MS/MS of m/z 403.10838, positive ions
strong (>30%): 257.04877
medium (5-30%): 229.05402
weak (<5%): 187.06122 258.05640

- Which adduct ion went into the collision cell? [M+H]+
- Formula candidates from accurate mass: C19H14N8OS (-0.1 ppm), C14H17F2N6O4P (-1.5 ppm), C23H21ClF2S (-2.4 ppm); 103 CHNOPSFCl formulas within 5 ppm
- MolecularFormula: C19H14N8OS
- RDBE: 17
- Which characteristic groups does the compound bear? thioether; benzene ring; pyrimidine
- SMILES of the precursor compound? O=c1cc(CSc2nnnn2-c2ccccc2)nc2nc(-c3ccccc3)[nH]n12
- Chemical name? 2-phenyl-5-{[(1-phenyl-1H-tetrazol-5-yl)sulfanyl]methyl}[1,2,4]triazolo[1,5-a]pyrimidin-7(4H)-one
- Which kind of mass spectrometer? Orbitrap ID-X
- Collision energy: NCE 20%
